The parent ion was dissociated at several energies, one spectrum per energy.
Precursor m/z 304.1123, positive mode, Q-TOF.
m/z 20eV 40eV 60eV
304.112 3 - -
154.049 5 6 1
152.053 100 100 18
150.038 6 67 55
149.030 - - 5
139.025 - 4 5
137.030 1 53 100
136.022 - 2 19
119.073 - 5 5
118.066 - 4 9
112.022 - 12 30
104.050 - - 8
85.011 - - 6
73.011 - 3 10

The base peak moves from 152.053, C8H10NS+, at the lowest energy to 137.030, C7H7NS+, at the highest.
Q: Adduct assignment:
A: [M+H]+
Q: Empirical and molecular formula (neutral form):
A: C15H17N3O2S
Q: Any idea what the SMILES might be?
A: Cc1cnc(C(NC(=O)c2cc(C3CC3)on2)C2CC2)s1
